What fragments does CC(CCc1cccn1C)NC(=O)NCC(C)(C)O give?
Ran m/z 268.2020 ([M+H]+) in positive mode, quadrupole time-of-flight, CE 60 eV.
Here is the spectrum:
mz[72.0814] = 5 (C4H10N+); mz[77.0388] = 2 (C6H5+); mz[78.0344] = 4 (C5H4N+); mz[80.0498] = 3 (C5H6N+); mz[92.0498] = 2 (C6H6N+); mz[93.0573] = 13 (C6H7N+); mz[94.0654] = 100 (C6H8N+); mz[106.0654] = 2 (C7H8N+)
Collision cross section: 161.1
